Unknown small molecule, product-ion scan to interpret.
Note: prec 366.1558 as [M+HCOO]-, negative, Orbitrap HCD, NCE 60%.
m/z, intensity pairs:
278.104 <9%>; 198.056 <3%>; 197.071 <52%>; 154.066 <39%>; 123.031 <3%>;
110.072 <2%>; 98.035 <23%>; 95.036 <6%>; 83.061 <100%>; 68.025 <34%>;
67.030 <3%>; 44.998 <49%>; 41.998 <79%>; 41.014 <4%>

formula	C18H19N5O
smiles	CC(C)n1ncnc1CNC(=O)c1cncc(-c2ccccc2)c1
